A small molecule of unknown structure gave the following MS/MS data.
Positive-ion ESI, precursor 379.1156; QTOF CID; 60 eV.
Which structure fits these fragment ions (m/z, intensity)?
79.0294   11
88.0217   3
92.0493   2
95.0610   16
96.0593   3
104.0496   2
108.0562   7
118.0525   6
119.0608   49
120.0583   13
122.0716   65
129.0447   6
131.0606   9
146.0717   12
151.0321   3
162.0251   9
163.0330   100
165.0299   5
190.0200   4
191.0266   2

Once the [M+H]+ adduct is accounted for, M = 379.1156 - 1.0073 = 378.1083 Da.
How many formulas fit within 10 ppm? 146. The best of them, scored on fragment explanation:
C13H17F3N6O2S -0.7 ppm, 100%
C14H21F2N4O2PS -2.0 ppm, 100%
C16H16F2N6OS +2.3 ppm, 100%
C15H21ClF2N4OS -2.5 ppm, 100%
Candidates C16H16F2N6OS and C13H17F3N6O2S explain the spectrum equally; C16H16F2N6OS is correct (+2.3 ppm, RDBE 11).
What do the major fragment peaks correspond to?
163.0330 C8H7N2S+, loss of C8H10F2N4O
146.0717 C8H8N3+, loss of C8H9F2N3OS
122.0716 C6H8N3+, loss of C10H9F2N3OS
119.0608 C7H7N2+, loss of C9H10F2N4OS
79.0294 C4H3N2+, loss of C12H14F2N4OS
Each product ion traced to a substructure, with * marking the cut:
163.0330 *Cn1c(S*)nc2ccccc21
122.0716 *CCNc1cnccn1
119.0608 *c1nc2ccccc2n1*
79.0294 *c1cnccn1
Conclusion: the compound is O=C(Cn1c(SC(F)F)nc2ccccc21)NCCNc1cnccn1, formula C16H16F2N6OS.
